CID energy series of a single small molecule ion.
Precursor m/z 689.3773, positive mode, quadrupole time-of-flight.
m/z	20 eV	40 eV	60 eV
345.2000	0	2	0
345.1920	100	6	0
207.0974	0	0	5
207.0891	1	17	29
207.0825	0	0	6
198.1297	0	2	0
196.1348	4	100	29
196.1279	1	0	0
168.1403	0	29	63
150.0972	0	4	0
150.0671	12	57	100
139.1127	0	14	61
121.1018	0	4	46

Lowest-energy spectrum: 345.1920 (C18H25N4O3+) on top. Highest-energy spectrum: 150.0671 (C7H8N3O+) on top.
Q: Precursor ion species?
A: [2M+H]+
Q: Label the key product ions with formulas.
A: 345.1920 C18H25N4O3+, 207.0891 C9H11N4O2+, 196.1348 C11H18NO2+, 150.0671 C7H8N3O+, 139.1127 C9H15O+, 121.1018 C9H13+
Q: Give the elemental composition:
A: C18H24N4O3
Q: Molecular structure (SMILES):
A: [nH]1c(=O)[nH]c2cc(NC(=O)CNC(=O)CCC3CCCCC3)ccc12
